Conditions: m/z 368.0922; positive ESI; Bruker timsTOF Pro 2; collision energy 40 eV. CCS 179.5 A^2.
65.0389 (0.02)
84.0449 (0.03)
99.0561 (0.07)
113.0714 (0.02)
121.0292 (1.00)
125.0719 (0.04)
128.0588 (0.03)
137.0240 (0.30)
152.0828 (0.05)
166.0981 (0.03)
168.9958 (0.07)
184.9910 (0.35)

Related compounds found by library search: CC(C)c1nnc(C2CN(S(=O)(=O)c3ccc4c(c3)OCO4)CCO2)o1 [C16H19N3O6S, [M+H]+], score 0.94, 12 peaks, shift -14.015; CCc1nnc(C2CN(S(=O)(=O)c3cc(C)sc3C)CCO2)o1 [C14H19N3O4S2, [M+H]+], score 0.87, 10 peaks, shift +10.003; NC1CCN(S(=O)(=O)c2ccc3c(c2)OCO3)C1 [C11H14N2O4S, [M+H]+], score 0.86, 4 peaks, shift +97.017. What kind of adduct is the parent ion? [M+H]+. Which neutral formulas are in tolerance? C11H19ClF4N3O2P (+2.6 ppm), C15H17N3O6S (+3.0 ppm), C10H24Cl2FN5S2 (+4.1 ppm), C10H21ClF2N3O5P (-7.1 ppm), C11H19FN5O4PS (-8.2 ppm); 127 CHNOPSFCl formulas within 10 ppm. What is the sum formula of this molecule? C15H17N3O6S. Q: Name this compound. 4-(1,3-dioxaindane-5-sulfonyl)-2-(5-ethyl-1,3,4-oxadiazol-2-yl)morpholine. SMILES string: CCc1nnc(C2CN(S(=O)(=O)c3ccc4c(c3)OCO4)CCO2)o1.
